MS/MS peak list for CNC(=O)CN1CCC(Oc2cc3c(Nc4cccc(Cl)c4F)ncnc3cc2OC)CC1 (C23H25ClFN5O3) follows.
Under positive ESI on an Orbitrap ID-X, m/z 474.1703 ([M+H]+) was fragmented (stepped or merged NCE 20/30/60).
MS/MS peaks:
**dominant** 320.0597 96.0806 155.1178 474.1690
**intermediate** 281.0725 101.0708 84.0805 270.0678
